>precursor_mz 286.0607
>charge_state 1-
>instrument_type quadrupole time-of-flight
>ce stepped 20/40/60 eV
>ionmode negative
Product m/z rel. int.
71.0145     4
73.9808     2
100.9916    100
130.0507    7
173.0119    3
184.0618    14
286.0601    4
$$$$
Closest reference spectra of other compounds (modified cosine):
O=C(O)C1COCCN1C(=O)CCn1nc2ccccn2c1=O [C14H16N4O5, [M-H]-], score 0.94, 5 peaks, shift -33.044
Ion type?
[M-H]-
Write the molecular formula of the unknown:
C11H14ClN3O4
Suggested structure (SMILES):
O=C(O)C1COCCN1C(=O)CCn1cc(Cl)cn1
Annotated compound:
4-[3-(4-chloro-1H-pyrazol-1-yl)propanoyl]morpholine-3-carboxylic acid
